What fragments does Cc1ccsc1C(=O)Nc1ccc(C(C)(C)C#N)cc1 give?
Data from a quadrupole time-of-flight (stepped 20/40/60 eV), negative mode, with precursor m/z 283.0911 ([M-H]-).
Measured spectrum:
70.996	7
96.004	3	C5H4S-
97.011	53	C5H5S-
256.080	100	C15H14NOS-
283.091	79	C16H15N2OS-
